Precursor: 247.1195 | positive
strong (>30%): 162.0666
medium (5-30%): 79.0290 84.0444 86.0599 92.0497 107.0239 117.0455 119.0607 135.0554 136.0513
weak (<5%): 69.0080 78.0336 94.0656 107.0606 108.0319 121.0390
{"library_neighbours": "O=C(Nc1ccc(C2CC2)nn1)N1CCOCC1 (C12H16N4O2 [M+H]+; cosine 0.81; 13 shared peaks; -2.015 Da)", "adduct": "[M+H-CH3OH]+", "formula": "C13H18N4O3", "fragments": "162.0666 C8H8N3O+, 136.0513 C6H6N3O+, 119.0607 C7H7N2+, 117.0455 C7H5N2+, 107.0239 C5H3N2O+, 86.0599 C4H8NO+, 84.0444 C4H6NO+, 79.0290 C4H3N2+", "rdbe": "7", "smiles": "COC1CN(C(=O)Nc2ccc(C3CC3)nn2)CCO1", "instrument": "Bruker timsTOF Pro 2", "collision_energy": "40 eV", "ccs": "156.3"}
